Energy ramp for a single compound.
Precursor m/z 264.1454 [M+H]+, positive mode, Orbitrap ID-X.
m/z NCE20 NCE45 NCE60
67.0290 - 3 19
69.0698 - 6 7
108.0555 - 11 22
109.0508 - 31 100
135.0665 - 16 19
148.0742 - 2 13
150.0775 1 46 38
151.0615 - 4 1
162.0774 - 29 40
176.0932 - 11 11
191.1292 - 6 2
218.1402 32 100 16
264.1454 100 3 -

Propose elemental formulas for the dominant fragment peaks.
218.1402 C11H16N5+; 176.0932 C8H10N5+; 162.0774 C7H8N5+; 150.0775 C6H8N5+; 135.0665 C6H7N4+
Proposed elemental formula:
C12H17N5O2
Deduced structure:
CCCCC(Nc1cc(C)nc2ncnn12)C(=O)O
